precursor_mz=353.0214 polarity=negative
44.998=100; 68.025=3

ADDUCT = [M+HCOO]-
NEUTRAL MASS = 308.0232
CANDIDATE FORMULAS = C13H10Cl2N4O (+0.1 ppm), C13H9ClF4O2 (+1.5 ppm), C17H6F2N2S (+4.0 ppm), C12H14Cl2O5 (+4.4 ppm); 42 CHNOPSFCl formulas within 5 ppm
FORMULA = C13H10Cl2N4O
FRAGMENTS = 68.025 C2H2N3-
SMILES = o1c(CNn2cnnc2)ccc1-c1cc(Cl)ccc1Cl
INSTRUMENT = Orbitrap ID-X
COLLISION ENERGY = NCE 60
